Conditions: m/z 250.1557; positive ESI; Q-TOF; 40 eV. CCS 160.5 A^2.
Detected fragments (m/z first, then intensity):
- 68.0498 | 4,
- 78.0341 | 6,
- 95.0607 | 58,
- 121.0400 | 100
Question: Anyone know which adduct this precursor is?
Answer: [M+H]+
Question: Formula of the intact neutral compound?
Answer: C13H19N3O2
Question: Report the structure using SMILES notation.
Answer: CC1(CO)CCCC1NC(=O)Nc1cccnc1
